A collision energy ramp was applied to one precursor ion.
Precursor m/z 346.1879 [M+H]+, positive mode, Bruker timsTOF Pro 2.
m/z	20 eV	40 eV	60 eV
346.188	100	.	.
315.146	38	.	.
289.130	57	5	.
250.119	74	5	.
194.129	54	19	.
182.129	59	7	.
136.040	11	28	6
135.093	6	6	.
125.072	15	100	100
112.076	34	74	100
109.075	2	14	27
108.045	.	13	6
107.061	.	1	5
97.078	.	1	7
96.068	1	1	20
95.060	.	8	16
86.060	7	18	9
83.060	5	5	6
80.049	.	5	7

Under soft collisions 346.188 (C17H24N5O3+) leads; under hard collisions 125.072 (C6H9N2O+) leads.
Formula	C17H23N5O3
Smiles	c1(C2C(CNC(=O)c3conc3C3CC3)OCCN2C)ccnn1C
